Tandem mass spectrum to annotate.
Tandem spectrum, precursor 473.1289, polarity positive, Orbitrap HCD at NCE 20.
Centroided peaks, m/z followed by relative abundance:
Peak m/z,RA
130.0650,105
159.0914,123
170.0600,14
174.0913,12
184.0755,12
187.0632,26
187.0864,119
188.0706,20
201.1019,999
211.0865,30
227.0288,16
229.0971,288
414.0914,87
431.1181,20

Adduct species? [M+H]+. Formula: C22H18F6N2O3. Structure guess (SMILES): CC(=O)NC(Cc1c[nH]c2ccccc12)C(=O)OCc1cc(C(F)(F)F)cc(C(F)(F)F)c1.
